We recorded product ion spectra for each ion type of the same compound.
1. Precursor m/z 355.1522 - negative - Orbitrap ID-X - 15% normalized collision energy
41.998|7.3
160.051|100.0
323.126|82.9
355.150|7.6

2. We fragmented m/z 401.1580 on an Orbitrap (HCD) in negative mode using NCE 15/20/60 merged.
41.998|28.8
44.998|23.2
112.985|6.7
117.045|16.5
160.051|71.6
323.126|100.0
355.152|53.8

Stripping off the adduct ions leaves 356.1595 from 355.1522 as [M-H]-, 356.1598 from 401.1580 as [M+HCOO]-.
Top-ranked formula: C17H20N6O3
Assigned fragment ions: from the [M+HCOO]- precursor, 355.152 C17H19N6O3-; 323.126 C16H15N6O2-; 160.051 C8H6N3O-; 117.045 C7H5N2-; 41.998 CNO-
Q: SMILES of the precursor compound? CCn1c(C2CC(OC)CN2C(=O)c2ccc3nccn3c2)n[nH]c1=O
